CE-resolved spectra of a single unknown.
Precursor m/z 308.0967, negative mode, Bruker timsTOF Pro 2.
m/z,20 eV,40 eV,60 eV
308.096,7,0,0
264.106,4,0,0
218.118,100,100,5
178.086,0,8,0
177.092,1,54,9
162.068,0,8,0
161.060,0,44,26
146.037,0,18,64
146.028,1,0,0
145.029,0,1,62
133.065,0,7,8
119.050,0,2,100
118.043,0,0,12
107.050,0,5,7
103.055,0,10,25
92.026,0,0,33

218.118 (C13H16NO2-) rules the low-energy spectrum, and 119.050 (C8H7O-) rules the high-energy one.
Ionization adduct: [M-H]-
Fragment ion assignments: 218.118 C13H16NO2-; 161.060 C10H9O2-; 146.037 C9H6O2-; 145.029 C9H5O2-; 119.050 C8H7O-; 118.043 C8H6O-; 103.055 C8H7-; 92.026 C6H4O-
Formula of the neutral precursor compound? C15H19NO4S
Canonical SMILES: COc1cccc(CCC(=O)NC2(C(=O)O)CCSC2)c1
